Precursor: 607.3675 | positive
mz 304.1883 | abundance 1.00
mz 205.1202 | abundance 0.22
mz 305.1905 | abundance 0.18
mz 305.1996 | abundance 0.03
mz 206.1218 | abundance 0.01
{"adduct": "[2M+H]+", "formula": "C14H21N7O", "fragments": "304.1883 C14H22N7O+; 205.1202 C9H13N6+", "smiles": "CC(C)(C)NC(=O)N1CCN(c2ccc3nncn3n2)CC1", "name": "N-tert-butyl-4-{[1,2,4]triazolo[4,3-b]pyridazin-6-yl}piperazine-1-carboxamide", "instrument": "Bruker timsTOF Pro 2", "collision_energy": "20/40/60 eV combined", "ccs": "282.8"}
